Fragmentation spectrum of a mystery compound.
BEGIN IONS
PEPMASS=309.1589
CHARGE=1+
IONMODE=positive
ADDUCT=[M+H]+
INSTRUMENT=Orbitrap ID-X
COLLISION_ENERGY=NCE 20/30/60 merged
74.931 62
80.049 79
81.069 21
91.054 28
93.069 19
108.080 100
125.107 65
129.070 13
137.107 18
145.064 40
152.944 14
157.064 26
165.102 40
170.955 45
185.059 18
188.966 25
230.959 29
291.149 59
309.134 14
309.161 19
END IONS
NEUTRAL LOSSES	H2O (water) to 291.149
FORMULA	C19H20N2O2
SMILES	O=C(COc1ccc2ccccc2c1)NN=CC1CC=CCC1
